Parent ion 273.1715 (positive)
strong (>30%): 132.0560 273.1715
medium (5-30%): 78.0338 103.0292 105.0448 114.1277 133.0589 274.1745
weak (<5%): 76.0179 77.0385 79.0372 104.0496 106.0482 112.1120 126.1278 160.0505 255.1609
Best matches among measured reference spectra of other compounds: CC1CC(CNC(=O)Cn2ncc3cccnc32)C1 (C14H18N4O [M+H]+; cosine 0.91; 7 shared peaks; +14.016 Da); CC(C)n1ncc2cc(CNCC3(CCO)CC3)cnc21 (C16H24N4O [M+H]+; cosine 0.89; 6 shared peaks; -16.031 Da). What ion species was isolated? [M+H]+. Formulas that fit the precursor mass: C7H22ClFN8 (+0.8 ppm), C15H20N4O (+1.9 ppm), C14H25ClN2O (-4.8 ppm), C14H24O5 (+6.8 ppm), C8H17FN10 (+7.5 ppm); 10 CHNOPSFCl formulas within 10 ppm. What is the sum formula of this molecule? C15H20N4O. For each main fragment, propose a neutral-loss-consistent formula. 132.0560 C7H6N3+, 126.1278 C8H16N+, 114.1277 C7H16N+, 103.0292 C6H3N2+, 78.0338 C5H4N+. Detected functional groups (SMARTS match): amide; pyridine; pyrazole; long alkyl chain. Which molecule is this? 1-(azocan-1-yl)-2-{1H-pyrazolo[3,4-b]pyridin-1-yl}ethan-1-one. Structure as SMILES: O=C(Cn1ncc2cccnc21)N1CCCCCCC1. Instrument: Bruker timsTOF Pro 2. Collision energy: stepped 20/40/60 eV. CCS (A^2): 162.6.
